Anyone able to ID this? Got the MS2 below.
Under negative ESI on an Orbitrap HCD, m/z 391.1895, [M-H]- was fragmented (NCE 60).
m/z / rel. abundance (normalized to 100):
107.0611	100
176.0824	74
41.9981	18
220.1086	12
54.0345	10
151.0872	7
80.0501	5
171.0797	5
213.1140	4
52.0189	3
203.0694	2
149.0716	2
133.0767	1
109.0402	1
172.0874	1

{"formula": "C21H24N6O2", "smiles": "CC1Cc2c(C(=O)N3CCn4c(Cc5ccccc5)nnc4C3)n[nH]c2C(C)O1"}
